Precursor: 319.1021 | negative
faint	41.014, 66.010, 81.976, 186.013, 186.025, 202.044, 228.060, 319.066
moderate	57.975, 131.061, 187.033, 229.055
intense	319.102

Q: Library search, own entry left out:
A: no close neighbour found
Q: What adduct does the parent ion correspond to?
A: [M-H]-
Q: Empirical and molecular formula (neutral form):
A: C18H16N4S
Q: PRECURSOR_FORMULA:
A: C18H15N4S-
Q: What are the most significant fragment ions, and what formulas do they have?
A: 229.055 C11H9N4S-; 202.044 C10H8N3S-
Q: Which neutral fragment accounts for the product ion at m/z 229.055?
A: C7H6
Q: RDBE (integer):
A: 13
Q: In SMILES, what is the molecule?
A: Cc1cc(C)nc2c1sc1c(Nc3cccc(C)c3)ncnc12
Q: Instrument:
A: Orbitrap ID-X, MSn scans merged into one pseudo-MS2
Q: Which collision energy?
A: NCE 20/40/60/75 merged
